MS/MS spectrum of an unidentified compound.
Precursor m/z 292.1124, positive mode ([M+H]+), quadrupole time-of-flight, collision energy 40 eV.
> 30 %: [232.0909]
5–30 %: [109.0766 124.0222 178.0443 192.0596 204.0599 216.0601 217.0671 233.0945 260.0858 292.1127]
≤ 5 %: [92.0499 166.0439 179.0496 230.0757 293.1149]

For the [M+H]+ case the neutral comes to 292.1124 - 1.0073 = 291.1051 Da.
Note: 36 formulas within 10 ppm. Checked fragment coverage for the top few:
C14H17N3O2S +3.4 ppm, 91%
C11H15F2N3O4 +7.1 ppm, 87%
C9H15F2N7S -9.1 ppm, 88%
C14H17N3O2S and C9H15F2N7S explain the fragments about equally well. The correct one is C14H17N3O2S (+3.4 ppm, RDBE 8).
Reading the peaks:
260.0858 C13H14N3OS+, loss of methanol (CH4O)
232.0909 C12H14N3S+, loss of C2H4O2
216.0601 C11H10N3S+, loss of C3H8O2
192.0596 C9H10N3S+, loss of C5H8O2
178.0443 C8H8N3S+, loss of C6H10O2
Structural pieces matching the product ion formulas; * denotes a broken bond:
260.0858 *C(=O)C1CCc2nnc(-c3ccc(C)s3)n2CC1
232.0909 *C1CCc2nnc(-c3ccc(C)s3)n2CC1
216.0601 *c1ccc(-c2nnc3n2CCC(*)CC3)s1
Structure: COC(=O)C1CCc2nnc(-c3ccc(C)s3)n2CC1 (C14H17N3O2S).
